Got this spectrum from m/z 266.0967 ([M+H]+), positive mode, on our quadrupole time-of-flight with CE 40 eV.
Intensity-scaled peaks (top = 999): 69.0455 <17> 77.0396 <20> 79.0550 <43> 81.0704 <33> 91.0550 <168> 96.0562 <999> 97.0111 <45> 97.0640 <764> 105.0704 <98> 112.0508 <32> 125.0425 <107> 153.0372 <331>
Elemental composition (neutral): C12H15N3O2S. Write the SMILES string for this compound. Cc1ccc(S(=O)(=O)Cc2ncnn2C)cc1C.
